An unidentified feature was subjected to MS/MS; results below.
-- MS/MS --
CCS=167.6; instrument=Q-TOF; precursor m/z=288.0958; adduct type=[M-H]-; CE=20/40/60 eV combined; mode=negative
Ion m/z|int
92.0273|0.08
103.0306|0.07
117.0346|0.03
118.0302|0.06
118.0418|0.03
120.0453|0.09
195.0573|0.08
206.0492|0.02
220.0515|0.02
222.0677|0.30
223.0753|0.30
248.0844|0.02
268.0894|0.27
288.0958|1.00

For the [M-H]- case the neutral comes to 288.0958 + 1.0073 = 289.1031 Da.
Searched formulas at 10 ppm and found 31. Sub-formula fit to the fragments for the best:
C15H13F2N3O +1.4 ppm, 97%
C12H14F3N3O2 -2.5 ppm, 97%
C10H16FN5O2S +7.6 ppm, 95%
Fragments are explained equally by C15H13F2N3O and C12H14F3N3O2; identified formula C15H13F2N3O (+1.4 ppm, RDBE 10).
Given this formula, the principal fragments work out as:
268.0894 C15H11FN3O-, loss of hydrogen fluoride (FH)
223.0753 C13H9N3O-, loss of C2H3F2
222.0677 C13H8N3O-, loss of C2H4F2
195.0573 C12H7N2O-, loss of C3H5F2N
120.0453 C7H6NO-, loss of C8H6F2N2
118.0302 C7H4NO-, loss of C8H8F2N2
117.0346 C8H5O-, loss of C7H7F2N3
103.0306 C6H3N2-, loss of C9H9F2NO
Note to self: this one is N#Cc1ccnc(NCc2cccc(OCC(F)F)c2)c1, C15H13F2N3O.
